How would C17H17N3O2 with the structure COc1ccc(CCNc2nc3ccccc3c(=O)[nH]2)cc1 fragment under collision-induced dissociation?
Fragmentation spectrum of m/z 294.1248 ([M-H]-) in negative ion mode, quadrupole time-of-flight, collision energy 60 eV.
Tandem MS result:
{115.0291, 33} = C7H3N2-
{117.0454, 100} = C7H5N2-
{142.0433, 58}
{146.0477, 21} = C8H6N2O-
